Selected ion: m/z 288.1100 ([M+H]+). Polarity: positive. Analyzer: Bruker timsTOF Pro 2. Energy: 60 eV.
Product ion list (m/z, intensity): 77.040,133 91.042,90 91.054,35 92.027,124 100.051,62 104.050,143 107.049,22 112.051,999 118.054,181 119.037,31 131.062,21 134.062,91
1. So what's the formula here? C13H13N5O3
2. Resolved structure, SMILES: COc1cccc(-c2noc(Cn3ncn(C)c3=O)n2)c1
